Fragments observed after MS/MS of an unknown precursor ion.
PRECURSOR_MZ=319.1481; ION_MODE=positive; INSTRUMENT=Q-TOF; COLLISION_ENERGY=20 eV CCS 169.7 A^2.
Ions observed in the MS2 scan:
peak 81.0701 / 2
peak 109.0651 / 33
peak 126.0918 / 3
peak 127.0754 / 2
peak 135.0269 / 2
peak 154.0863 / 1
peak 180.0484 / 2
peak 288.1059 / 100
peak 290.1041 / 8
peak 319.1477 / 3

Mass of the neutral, [M+H]+ basis: 319.1481 - 1.0073 = 318.1408 Da
Only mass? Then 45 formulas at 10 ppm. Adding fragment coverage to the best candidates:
C14H23FN2O3S -1.6 ppm, 95%
C17H22N2O2S +2.0 ppm, 95%
C10H19FN8OS +6.8 ppm, 93%
Tie-break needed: C17H22N2O2S = C14H23FN2O3S on fragment coverage. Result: C17H22N2O2S (+2.0 ppm, RDBE 8).
Explaining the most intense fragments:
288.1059 C16H18NO2S+, loss of methylamine (CH5N)
109.0651 C7H9O+, loss of C10H14N2OS
Structure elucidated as C1CCCC(C(=O)NC)C1NC(=O)C1CSc2ccccc21; its formula is C17H22N2O2S.
